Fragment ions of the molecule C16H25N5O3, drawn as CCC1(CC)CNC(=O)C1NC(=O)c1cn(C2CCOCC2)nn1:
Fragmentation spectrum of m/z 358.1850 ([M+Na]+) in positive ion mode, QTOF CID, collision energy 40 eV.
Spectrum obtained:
134.058 / 999 C6H9NNaO+; 160.059 / 23 C5H7N5Na+; 179.116 / 24 C8H16N2NaO+; 189.102 / 39; 190.085 / 24; 205.095 / 21 C9H14N2NaO2+; 216.075 / 93 C9H11N3NaO2+; 275.174 / 119; 300.169 / 29 C15H23N3NaO2+; 303.150 / 28; 358.184 / 365 C16H25N5NaO3+
CCS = 197.8
